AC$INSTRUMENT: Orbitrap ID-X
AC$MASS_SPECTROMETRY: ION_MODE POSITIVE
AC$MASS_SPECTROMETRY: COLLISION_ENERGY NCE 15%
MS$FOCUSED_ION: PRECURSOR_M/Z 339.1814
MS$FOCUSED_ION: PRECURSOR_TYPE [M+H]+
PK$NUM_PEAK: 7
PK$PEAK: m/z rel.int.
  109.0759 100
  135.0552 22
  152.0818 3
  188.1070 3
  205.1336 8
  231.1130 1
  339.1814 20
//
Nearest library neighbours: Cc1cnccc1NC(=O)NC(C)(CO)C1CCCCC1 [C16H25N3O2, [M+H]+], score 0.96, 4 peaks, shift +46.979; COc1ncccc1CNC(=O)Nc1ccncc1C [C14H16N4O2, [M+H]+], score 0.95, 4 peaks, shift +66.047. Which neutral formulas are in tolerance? C19H22N4O2 (-0.5 ppm), C10H24FN8O2P (-0.8 ppm), C13H28Cl2N6 (-3.3 ppm), C18H26O6 (+3.5 ppm); 19 CHNOPSFCl formulas within 5 ppm. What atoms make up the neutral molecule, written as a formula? C19H22N4O2. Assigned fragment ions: 205.1336 C12H17N2O+, 188.1070 C12H14NO+, 152.0818 C7H10N3O+, 135.0552 C7H7N2O+, 109.0759 C6H9N2+. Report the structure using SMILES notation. Cc1ccc(N2CC(NC(=O)NCc3ccccn3)CC2=O)cc1C.
